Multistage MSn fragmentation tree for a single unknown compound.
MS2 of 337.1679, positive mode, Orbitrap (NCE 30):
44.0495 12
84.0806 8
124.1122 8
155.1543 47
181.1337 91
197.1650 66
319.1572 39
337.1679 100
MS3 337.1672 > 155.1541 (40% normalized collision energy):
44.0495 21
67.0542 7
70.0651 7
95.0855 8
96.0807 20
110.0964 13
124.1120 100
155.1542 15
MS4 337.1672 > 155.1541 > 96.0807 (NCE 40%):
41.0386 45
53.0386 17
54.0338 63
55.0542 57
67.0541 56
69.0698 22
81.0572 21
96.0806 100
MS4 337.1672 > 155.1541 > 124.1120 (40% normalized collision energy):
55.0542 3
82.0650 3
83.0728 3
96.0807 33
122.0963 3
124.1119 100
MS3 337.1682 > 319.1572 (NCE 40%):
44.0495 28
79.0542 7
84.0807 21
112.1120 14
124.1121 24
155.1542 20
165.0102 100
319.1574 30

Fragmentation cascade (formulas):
C18H26ClN2O2+ -(C9H7ClO2)-> C9H19N2+ -(C3H9N)-> C6H10N+
C18H26ClN2O2+ -(C9H7ClO2)-> C9H19N2+ -(CH5N)-> C8H14N+
C18H26ClN2O2+ -(H2O)-> C18H24ClN2O+
ADDUCT	[M+H]+
FORMULA	C18H25ClN2O2
SMILES	CN1CCCC1C1CCCN1C(=O)CC(O)c1ccc(Cl)cc1
